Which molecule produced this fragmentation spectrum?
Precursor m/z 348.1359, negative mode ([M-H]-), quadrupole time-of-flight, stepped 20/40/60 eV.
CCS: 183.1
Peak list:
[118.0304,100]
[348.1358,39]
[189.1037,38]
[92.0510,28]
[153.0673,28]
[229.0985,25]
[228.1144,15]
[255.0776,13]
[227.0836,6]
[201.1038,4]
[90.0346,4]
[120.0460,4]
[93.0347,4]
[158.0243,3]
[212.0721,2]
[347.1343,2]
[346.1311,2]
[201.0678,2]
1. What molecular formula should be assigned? C20H19N3O3
2. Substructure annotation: amide, benzene ring, pyrrolidine
3. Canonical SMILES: O=C(Nc1ccccc1)C1CCCN1C(=O)Cc1noc2ccccc12
